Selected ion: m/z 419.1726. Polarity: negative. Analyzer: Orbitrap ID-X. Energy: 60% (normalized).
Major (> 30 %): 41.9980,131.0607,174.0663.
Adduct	[M-H]-
Neutral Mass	420.1798
Formula	C23H24N4O4
Diagnostic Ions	41.9980 = cyanate
Groups	amide; benzene ring; piperidine
Name	N-[(2H-1,3-BENZODIOXOL-5-YL)METHYL]-1-[3-(2-METHYLPHENYL)-1,2,4-OXADIAZOL-5-YL]PIPERIDINE-4-CARBOXAMIDE
Smiles	c1cccc(C)c1-c1noc(N2CCC(C(=O)NCc3ccc4c(c3)OCO4)CC2)n1
